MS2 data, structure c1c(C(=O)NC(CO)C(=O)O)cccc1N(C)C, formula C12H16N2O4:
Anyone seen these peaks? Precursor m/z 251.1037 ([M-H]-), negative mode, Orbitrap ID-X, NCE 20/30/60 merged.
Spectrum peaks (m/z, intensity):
251.1040	41	C12H15N2O4-
221.0932	100	C11H13N2O3-
207.1139	5	C11H15N2O2-
205.0979	3	C11H13N2O2-
203.0824	19	C11H11N2O2-
189.1031	49	C11H13N2O-
177.1031	38	C10H13N2O-
173.0714	2	C10H9N2O-
164.0717	5	C9H10NO2-
162.0920	6	C10H12NO-
41.9981	4	CNO-
